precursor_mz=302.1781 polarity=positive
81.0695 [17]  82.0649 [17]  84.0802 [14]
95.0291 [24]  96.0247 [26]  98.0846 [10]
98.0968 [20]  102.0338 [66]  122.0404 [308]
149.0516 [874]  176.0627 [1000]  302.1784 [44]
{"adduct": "[M+H]+", "formula": "C16H20FN5", "rdbe": "9", "smiles": "Fc1cc(CN2CCC3CCC(C2)N3)ccc1-n1cncn1", "name": "3-{[3-fluoro-4-(1H-1,2,4-triazol-1-yl)phenyl]methyl}-3,9-diazabicyclo[4.2.1]nonane", "instrument": "Bruker timsTOF Pro 2", "collision_energy": "40 eV", "ccs": "173.9"}
